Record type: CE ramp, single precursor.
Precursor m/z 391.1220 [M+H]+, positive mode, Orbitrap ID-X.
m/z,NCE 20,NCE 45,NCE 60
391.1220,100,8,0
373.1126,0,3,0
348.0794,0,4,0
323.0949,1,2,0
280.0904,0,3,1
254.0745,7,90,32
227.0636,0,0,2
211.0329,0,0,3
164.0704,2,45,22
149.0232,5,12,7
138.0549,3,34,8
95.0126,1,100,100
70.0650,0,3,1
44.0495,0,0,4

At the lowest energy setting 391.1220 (C21H19N4O2S+) is the base peak; at the highest, 95.0126 (C5H3O2+) is.
{"formula": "C21H18N4O2S", "smiles": "O=C(c1ccco1)N1CCN(c2ncnc3scc(-c4ccccc4)c23)CC1"}
